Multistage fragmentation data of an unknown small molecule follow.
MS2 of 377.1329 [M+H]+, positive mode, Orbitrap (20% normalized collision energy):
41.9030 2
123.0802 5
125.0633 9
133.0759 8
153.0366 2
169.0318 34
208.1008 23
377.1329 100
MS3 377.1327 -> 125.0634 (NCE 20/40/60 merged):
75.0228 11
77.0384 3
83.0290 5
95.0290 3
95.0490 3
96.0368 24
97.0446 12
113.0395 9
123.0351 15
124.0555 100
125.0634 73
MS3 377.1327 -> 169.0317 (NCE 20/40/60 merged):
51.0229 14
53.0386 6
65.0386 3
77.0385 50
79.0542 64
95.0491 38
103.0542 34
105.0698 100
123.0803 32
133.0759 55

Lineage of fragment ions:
C19H22FN2O3S+ -(C11H13FN2O)-> C8H9O2S+
1. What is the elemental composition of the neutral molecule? C19H21FN2O3S
2. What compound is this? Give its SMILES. Cc1ccc(S(=O)(=O)NCC2CC(=O)N(c3ccc(F)cc3)C2)cc1C
